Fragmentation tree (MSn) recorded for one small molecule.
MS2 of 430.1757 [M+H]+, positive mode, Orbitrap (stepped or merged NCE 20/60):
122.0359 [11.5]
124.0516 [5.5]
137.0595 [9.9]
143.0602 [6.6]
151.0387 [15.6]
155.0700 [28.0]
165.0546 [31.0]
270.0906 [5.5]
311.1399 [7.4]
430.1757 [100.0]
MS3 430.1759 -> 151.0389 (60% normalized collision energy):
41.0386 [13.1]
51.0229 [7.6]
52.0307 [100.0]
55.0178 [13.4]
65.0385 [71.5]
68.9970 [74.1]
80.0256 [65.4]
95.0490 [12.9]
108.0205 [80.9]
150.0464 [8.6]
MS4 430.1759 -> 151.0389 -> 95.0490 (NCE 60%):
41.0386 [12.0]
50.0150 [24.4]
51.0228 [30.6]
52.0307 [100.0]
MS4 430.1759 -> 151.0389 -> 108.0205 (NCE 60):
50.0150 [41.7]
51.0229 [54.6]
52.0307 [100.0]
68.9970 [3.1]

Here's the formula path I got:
C25H24N3O4+ -(C17H17N3O)-> C8H7O3+ -(C2O2)-> C6H7O+
C25H24N3O4+ -(C17H17N3O)-> C8H7O3+ -(C2H3O)-> C6H4O2+
- State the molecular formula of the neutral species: C25H23N3O4
- Best-matching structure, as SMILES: COc1cc(OC)cc(C(=O)Nc2ccc(-n3c(C)nc4ccccc4c3=O)cc2C)c1
